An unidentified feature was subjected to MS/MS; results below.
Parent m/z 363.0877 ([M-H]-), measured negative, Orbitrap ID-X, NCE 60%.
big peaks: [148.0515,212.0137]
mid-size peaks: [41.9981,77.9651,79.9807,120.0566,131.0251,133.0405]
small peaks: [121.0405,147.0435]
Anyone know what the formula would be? C14H16N6O4S. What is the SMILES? O=c1[nH]c2ccc(S(=O)(=O)NCc3nc(C4CCCO4)n[nH]3)cc2[nH]1.
